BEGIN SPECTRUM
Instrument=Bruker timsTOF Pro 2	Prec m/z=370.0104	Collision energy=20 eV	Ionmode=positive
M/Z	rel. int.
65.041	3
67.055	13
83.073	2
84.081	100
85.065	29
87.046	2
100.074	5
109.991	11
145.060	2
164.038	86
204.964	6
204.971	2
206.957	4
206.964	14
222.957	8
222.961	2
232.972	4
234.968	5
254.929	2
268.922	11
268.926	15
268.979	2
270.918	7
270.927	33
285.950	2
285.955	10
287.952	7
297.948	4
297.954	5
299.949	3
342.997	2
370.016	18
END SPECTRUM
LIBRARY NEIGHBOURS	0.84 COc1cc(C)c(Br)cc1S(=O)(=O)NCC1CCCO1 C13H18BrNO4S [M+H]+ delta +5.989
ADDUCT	[M+H]+
FORMULA	C15H16BrNO3S
PRECURSOR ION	C15H17BrNO3S+
GROUPS	sulfonamide, benzene ring, aryl bromide
NAME	4-bromo-N-[(oxolan-2-yl)methyl]naphthalene-1-sulfonamide
SMILES	O=S(=O)(NCC1CCCO1)c1ccc(Br)c2ccccc12
